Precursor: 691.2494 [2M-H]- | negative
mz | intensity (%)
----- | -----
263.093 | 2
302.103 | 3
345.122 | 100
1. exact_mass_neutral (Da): 346.1291
2. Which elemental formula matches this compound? C17H14N8O
3. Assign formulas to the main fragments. 345.122 C17H13N8O-
4. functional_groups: amide; benzene ring; pyridine; pyrazole
5. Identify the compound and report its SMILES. O=C(NCc1nnn[nH]1)c1cn(-c2ccccc2)nc1-c1cccnc1
6. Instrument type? Bruker timsTOF Pro 2
7. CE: 20/40/60 eV combined
8. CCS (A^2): 256.0
